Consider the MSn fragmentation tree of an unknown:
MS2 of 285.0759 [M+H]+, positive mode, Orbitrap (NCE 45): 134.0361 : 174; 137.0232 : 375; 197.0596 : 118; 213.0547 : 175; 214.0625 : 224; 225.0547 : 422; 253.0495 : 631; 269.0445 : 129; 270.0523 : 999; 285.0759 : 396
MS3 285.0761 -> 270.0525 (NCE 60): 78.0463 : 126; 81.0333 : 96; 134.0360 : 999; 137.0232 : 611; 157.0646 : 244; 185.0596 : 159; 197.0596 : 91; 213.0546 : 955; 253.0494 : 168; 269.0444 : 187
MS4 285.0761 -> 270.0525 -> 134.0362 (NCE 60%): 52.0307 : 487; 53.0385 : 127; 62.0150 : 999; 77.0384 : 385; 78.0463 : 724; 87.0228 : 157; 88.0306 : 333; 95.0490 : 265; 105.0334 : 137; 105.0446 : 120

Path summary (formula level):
C16H13O5+ -(CH3)-> C15H10O5+ -(C7H4O3)-> C8H6O2+
FORMULA	C16H12O5
NP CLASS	Shikimates and Phenylpropanoids; Isoflavonoids
SMILES	COc1cc(-c2coc3cc(O)ccc3c2=O)ccc1O
NAME	3'-Methoxydaidzein
MAIN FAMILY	Fabaceae
